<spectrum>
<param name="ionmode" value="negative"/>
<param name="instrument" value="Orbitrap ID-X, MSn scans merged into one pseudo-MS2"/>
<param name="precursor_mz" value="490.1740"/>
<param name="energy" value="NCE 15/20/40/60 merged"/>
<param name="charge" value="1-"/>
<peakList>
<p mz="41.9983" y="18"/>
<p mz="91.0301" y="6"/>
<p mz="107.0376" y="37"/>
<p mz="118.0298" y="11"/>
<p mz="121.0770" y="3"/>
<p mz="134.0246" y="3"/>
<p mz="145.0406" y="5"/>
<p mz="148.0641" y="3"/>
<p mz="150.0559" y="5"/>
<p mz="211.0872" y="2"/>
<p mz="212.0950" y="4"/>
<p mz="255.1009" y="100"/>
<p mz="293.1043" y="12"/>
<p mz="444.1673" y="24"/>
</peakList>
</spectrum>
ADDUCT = [M+HCOO]-
FORMULA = C24H23N5O4
SMILES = COc1ccc(-c2nnc(COc3ccc(NC(=O)c4n[nH]c5c4CCCC5)cc3)o2)cc1
